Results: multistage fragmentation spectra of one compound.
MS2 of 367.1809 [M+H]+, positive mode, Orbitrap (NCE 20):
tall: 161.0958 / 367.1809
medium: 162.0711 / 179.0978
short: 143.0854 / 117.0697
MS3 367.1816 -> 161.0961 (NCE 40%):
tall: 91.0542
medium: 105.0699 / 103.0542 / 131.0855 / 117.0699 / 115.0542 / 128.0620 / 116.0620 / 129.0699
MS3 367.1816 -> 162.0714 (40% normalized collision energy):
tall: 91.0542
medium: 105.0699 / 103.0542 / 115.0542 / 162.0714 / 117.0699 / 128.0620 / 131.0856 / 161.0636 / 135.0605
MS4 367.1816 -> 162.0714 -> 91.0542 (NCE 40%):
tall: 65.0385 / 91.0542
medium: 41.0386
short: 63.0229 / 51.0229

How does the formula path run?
C22H24FN2O2+ -(C11H11FN2O)-> C11H13O+
C22H24FN2O2+ -(C12H15NO2)-> C10H9FN+ -(C3H2FN)-> C7H7+
{"formula": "C22H23FN2O2", "smiles": "O=C(NCCc1c[nH]c2ccc(F)cc12)C1(c2ccccc2)CCOCC1"}
